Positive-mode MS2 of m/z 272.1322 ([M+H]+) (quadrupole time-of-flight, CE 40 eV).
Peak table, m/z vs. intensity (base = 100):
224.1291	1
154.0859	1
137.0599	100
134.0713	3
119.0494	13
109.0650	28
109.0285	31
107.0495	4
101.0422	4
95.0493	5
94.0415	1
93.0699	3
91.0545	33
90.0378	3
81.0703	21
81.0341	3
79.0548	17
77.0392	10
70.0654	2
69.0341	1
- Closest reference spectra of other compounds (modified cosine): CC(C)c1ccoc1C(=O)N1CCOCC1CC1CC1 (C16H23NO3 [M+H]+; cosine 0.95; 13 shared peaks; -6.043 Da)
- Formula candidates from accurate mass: C13H21NO3S (+2.6 ppm), C11H23F2NS2 (+3.4 ppm), C10H20ClF2N3O (-5.1 ppm); 15 CHNOPSFCl formulas within 10 ppm
- Based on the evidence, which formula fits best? C13H21NO3S
- What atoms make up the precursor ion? C13H22NO3S+
- What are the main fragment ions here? 137.0599 C8H9O2+; 109.0650 C7H9O+; 91.0545 C7H7+
- If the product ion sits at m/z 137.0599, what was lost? C5H13NOS
- Elucidated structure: CSCCC(CO)NC(=O)c1occc1C(C)C
